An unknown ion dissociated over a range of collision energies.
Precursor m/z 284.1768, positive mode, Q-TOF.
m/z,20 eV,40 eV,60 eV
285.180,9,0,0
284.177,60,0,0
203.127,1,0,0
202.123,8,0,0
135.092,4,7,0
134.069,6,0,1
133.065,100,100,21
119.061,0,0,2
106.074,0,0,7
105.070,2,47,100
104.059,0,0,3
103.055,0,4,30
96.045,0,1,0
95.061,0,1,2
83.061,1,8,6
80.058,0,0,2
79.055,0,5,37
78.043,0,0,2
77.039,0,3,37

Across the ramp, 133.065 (C9H9O+) is the base peak at the low end and 105.070 (C8H9+) at the high end.
Anyone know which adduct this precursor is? [M+H]+
Which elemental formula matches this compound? C17H21N3O
Compound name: 5-[1-(3,5-dimethylbenzoyl)pyrrolidin-2-yl]-1-methyl-1H-pyrazole
Candidate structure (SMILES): Cc1cc(C)cc(C(=O)N2CCCC2c2ccnn2C)c1
